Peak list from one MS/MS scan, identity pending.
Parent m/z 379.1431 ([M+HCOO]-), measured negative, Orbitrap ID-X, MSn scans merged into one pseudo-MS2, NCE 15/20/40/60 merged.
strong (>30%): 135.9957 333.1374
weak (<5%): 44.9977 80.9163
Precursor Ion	C19H24ClN2O4-
Neutral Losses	CH2O2 (formic acid from the adduct) to 333.1374
Formula	C18H23ClN2O2
Rdbe	8
Groups	amide; nitrile; benzene ring; aryl chloride
Smiles	CCC(CC)C1CC(NC(=O)c2ccc(C#N)c(Cl)c2)CCO1
